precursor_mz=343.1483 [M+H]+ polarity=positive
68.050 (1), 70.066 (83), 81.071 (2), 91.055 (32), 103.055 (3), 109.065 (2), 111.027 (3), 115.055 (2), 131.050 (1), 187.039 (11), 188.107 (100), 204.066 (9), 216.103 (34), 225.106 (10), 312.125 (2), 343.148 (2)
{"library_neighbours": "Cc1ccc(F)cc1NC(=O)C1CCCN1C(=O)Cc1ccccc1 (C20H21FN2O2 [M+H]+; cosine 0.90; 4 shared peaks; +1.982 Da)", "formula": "C19H22N2O2S", "diagnostic_ions": "91.055 = benzyl/tropylium, 70.066 = pyrrolinium (proline/pyrrolidine immonium)", "rdbe": "10", "name": "1-(2-phenylacetyl)-N-[2-(thiophen-2-yl)ethyl]pyrrolidine-2-carboxamide", "smiles": "N(CCc1cccs1)C(=O)C1CCCN1C(=O)Cc1ccccc1", "instrument": "Bruker timsTOF Pro 2", "collision_energy": "20/40/60 eV combined", "ccs": "180.0"}
